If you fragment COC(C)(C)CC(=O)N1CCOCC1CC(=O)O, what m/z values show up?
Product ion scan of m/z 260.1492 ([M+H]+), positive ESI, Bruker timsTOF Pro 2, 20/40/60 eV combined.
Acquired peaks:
+++ [>30%]	86.0609; 130.0505; 146.0819; 210.1133; 228.1235
++ [5-30%]	83.0500; 168.1026; 172.0611
